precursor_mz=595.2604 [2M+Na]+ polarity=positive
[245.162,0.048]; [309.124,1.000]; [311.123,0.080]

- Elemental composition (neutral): C13H22N2O3S
- Peak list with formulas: 309.124 C13H22N2NaO3S+; 245.162 C13H22N2NaO+
- DBE: 4
- Detected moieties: amide; sulfonamide
- Proposed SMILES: CNC(=O)CN1C2CC3CCC2(CS1(=O)=O)C3(C)C
- MS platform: Bruker timsTOF Pro 2
- Which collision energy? 40 eV
- CCS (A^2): 237.5
